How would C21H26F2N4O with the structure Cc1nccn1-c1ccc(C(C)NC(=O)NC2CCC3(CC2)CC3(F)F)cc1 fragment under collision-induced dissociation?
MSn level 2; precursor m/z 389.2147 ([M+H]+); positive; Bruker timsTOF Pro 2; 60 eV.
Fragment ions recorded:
83.0612 | 2 = C4H7N2+
105.0578 | 2
118.0656 | 8 = C8H8N+
144.0811 | 5
158.0842 | 41 = C10H10N2+
184.0872 | 9 = C11H10N3+
185.0950 | 9
185.1077 | 50 = C12H13N2+
187.1113 | 10
202.1345 | 12
228.1137 | 100 = C13H14N3O+
CCS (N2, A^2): 208.8
